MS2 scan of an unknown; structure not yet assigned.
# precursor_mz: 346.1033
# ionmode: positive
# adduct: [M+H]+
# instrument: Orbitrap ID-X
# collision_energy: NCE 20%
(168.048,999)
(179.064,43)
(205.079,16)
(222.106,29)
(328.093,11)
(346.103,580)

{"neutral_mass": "345.0970", "fragments": "179.064 C9H11N2S+; 168.048 C8H10NOS+", "formula": "C17H19N3OS2", "rdbe": "10", "smiles": "Cc1nn(CCNC(=O)Cc2ccsc2)c(C)c1-c1cccs1"}
